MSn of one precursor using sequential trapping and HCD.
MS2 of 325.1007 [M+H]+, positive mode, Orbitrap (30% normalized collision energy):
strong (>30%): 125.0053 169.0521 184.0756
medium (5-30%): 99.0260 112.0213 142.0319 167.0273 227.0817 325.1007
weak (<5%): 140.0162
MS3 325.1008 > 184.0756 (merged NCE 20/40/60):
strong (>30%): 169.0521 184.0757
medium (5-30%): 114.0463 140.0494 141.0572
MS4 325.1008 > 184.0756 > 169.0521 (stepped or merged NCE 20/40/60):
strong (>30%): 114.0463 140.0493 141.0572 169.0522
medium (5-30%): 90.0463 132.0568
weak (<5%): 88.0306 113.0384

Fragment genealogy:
C18H17N2O2S+ -(C6H7NOS)-> C12H10NO+ -(CH3)-> C11H7NO+
FORMULA: C18H16N2O2S
SMILES: COc1ccc(C=NNC(=O)c2sccc2C)c2ccccc12
NAME: N'-[(4-methoxy-1-naphthyl)methylene]-3-methyl-2-thiophenecarbohydrazide
